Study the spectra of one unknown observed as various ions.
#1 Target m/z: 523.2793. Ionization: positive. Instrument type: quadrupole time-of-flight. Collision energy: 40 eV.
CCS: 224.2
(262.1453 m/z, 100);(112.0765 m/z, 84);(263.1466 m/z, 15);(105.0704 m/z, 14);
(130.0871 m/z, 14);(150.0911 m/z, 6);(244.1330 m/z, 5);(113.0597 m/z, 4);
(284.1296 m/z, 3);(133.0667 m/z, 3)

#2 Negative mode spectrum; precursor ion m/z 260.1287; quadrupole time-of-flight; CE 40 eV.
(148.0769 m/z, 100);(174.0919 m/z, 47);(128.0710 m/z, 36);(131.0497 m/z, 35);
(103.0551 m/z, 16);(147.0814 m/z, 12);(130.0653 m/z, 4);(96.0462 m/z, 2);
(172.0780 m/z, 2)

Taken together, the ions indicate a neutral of 261.1360 from 523.2793 as [2M+H]+, 261.1360 from 260.1287 as [M-H]-.
FORMULA: C15H19NO3
FRAGMENTS: from the [M-H]- precursor, 174.0919 C11H12NO-; 148.0769 C9H10NO-; 131.0497 C9H7O-; 128.0710 C6H10NO2-; 103.0551 C8H7-
SMILES: O=C(O)CC1CC(NC(=O)CCc2ccccc2)C1
